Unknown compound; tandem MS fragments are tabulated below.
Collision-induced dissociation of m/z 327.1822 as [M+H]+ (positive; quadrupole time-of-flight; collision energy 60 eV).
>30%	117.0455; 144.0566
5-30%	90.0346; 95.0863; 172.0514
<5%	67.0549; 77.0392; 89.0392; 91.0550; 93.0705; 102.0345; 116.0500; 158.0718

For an [M+H]+ ion, the uncharged species has mass 327.1822 - 1.0073 = 326.1749 Da.
With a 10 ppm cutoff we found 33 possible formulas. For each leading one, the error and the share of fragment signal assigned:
C11H22N10S -0.1 ppm, 91%
C18H22N4O2 +2.0 ppm, 100%
C16H27N2O3P -3.1 ppm, 100%
C13H20F2N8 -9.1 ppm, 91%
C16H21F3N4 +9.5 ppm, 100%
NOTE: C18H22N4O2 and C16H21F3N4 tie on coverage -> reporting C18H22N4O2 (+2.0 ppm, RDBE 10)
Given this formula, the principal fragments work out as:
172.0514 C9H6N3O+, loss of C9H17NO
144.0566 C8H6N3+, loss of C10H17NO2
102.0345 C7H4N+, loss of C11H19N3O2
95.0863 C7H11+, loss of C11H12N4O2
90.0346 C6H4N+, loss of C12H19N3O2
67.0549 C5H7+, loss of C13H16N4O2
Assign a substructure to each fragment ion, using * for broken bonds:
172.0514 *C(=O)c1cccc(-c2ncn[nH]2)c1
144.0566 *c1cccc(-c2ncn[nH]2)c1
95.0863 *CC1(*)CCCCC1
67.0549 *CCCCC*
Answer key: 4-[3-(1H-1,2,4-triazol-5-yl)benzoyl]-1-oxa-4-azaspiro[5.5]undecane (C18H22N4O2); SMILES C1CCCCC12CN(C(=O)c1cccc(-c3ncn[nH]3)c1)CCO2
